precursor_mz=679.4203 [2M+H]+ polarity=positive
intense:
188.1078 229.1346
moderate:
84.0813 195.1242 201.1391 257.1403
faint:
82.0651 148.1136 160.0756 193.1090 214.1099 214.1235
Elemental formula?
C19H25N5O
Identify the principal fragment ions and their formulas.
257.1403 C14H17N4O+; 195.1242 C9H15N4O+; 193.1090 C9H13N4O+; 148.1136 C10H14N+; 84.0813 C5H10N+
Characteristic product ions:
84.0813 = tetrahydropyridinium (piperidine type)
What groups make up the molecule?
amide, secondary amine, benzene ring, piperidine
Elucidated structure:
Cc1ccc2c(c1)N(C(=O)c1nnn(C3CCNCC3)c1C)CCC2
Which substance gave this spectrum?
7-methyl-1-[5-methyl-1-(piperidin-4-yl)-1H-1,2,3-triazole-4-carbonyl]-1,2,3,4-tetrahydroquinoline
MS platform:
Bruker timsTOF Pro 2
CE:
60 eV
Collision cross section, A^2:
266.0
